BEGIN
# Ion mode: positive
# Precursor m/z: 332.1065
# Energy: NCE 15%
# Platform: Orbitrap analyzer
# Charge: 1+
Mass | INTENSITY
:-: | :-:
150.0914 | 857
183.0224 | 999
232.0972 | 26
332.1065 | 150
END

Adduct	[M+H]+
Neutral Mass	331.0991
Formula	C16H17N3O3S
Groups	amide, lactam, benzene ring, thiazole
Smiles	CCOc1ccc(N2CC(C(=O)Nc3nccs3)CC2=O)cc1
